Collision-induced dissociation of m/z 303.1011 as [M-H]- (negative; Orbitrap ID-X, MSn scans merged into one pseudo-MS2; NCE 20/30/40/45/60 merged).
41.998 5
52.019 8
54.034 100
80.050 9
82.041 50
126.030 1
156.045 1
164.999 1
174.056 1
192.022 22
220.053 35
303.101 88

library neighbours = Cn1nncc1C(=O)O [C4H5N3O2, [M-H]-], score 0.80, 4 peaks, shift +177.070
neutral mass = 304.1091
candidate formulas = C15H17ClN4O (-2.3 ppm), C13H21O6P (+2.6 ppm), C8H14ClFN10 (+2.7 ppm), C11H23F2O3PS (+3.3 ppm), C12H17F5O3 (-4.6 ppm); 28 CHNOPSFCl formulas within 5 ppm
formula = C15H17ClN4O
smiles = C1(C(NC(=O)c2cnnn2C)c2ccc(Cl)cc2)CCC1
